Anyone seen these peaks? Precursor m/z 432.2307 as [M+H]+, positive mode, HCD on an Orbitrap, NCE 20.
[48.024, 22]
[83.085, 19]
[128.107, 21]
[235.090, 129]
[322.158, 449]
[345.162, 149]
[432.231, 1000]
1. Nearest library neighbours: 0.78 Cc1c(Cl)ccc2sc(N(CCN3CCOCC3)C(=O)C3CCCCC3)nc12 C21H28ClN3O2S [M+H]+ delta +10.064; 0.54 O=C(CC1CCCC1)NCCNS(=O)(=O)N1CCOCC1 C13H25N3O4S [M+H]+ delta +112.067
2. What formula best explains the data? C23H33N3O3S
3. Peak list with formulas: 345.162 C19H25N2O2S+; 322.158 C16H24N3O2S+; 235.090 C12H15N2OS+
4. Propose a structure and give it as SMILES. C1(C(=O)N(CCCN2CCOCC2)c2nc3c(OCC)cccc3s2)CCCCC1
